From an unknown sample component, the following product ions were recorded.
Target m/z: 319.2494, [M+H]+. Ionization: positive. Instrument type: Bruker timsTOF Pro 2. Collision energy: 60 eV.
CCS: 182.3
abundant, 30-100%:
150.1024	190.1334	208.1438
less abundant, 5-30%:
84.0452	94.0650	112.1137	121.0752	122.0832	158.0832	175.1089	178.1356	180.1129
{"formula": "C18H30N4O", "name": "2-ethyl-4-methyl-6-{3-[2-(piperidin-1-yl)ethoxy]pyrrolidin-1-yl}pyrimidine", "smiles": "CCc1nc(C)cc(N2CCC(OCCN3CCCCC3)C2)n1"}
